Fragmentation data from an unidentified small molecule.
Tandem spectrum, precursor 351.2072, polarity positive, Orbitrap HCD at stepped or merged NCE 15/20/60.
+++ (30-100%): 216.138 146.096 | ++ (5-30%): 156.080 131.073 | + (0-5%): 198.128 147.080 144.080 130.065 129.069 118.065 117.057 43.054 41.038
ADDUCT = [M+H]+
NEUTRAL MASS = 350.1994
PRECURSOR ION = C22H27N2O2+
FORMULA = C22H26N2O2
GROUPS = amide, benzene ring
SMILES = CC(=O)N(c1ccccc1)C1CC(C)N(C(=O)C(C)C)c2ccccc21
